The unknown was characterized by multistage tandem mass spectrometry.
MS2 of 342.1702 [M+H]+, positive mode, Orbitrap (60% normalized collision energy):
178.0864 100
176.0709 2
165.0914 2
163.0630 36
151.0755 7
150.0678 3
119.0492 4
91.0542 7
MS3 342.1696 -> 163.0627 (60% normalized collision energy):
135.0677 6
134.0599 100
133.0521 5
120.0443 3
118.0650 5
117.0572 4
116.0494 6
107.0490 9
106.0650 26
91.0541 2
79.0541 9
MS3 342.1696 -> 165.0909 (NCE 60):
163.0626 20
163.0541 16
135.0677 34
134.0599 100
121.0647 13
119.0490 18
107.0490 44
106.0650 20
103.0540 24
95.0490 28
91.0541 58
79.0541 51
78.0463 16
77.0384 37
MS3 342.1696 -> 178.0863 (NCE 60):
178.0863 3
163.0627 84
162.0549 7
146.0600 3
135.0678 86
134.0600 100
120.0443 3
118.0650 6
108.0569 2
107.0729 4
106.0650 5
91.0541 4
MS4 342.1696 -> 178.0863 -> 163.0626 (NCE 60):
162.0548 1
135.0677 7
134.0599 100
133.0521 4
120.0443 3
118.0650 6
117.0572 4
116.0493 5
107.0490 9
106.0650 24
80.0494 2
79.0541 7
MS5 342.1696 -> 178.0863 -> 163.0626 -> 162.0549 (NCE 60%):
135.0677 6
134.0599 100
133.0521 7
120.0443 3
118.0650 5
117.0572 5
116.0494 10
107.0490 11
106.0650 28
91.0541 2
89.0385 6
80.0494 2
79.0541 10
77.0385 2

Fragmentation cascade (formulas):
C20H24NO4+ -(C11H15O2)-> C9H9NO2+
C20H24NO4+ -(C10H11NO2)-> C10H13O2+
C20H24NO4+ -(C10H12O2)-> C10H12NO2+ -(CH3)-> C9H9NO2+ -(H)-> C9H8NO2+
Q: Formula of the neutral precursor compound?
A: C20H23NO4
Q: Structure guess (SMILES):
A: COc1cc2c(cc1O)CCN1Cc3c(ccc(OC)c3OC)CC21
Q: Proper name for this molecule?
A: (+)-Corypalmine
Q: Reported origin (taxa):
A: Annona leptopetala, Guatteria friesiana, Corydalis turtschaninovii, Corydalis nobilis and others
